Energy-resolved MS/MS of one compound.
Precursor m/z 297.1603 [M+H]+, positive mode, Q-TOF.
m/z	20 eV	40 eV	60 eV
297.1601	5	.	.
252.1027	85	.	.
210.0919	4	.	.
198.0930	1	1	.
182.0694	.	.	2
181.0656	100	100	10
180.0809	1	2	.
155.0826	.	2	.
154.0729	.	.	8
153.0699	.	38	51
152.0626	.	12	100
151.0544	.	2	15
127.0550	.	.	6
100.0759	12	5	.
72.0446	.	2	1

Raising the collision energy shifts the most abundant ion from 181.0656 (C13H9O+) to 152.0626 (C12H8+).
Which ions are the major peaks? 252.1027 C16H14NO2+, 181.0656 C13H9O+, 153.0699 C12H9+, 152.0626 C12H8+, 151.0544 C12H7+, 100.0759 C5H10NO+
Elemental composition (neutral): C18H20N2O2
What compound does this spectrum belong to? 3-({[1,1'-biphenyl]-4-yl}formamido)-N,N-dimethylpropanamide
Proposed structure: CN(C)C(=O)CCNC(=O)c1ccc(-c2ccccc2)cc1
